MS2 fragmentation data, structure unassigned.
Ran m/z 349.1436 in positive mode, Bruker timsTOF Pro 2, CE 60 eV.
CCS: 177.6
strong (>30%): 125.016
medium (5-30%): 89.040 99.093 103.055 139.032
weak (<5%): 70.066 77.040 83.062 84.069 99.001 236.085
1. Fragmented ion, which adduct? [M+H]+
2. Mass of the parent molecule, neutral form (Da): 348.1353
3. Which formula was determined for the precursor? C17H22ClN4O2+
4. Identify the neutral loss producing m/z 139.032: C9H14N4O2
5. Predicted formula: C17H21ClN4O2
6. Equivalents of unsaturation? 9
7. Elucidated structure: Cc1nc(CN2CCN(C(=O)CCc3ccc(Cl)cc3)CC2)no1
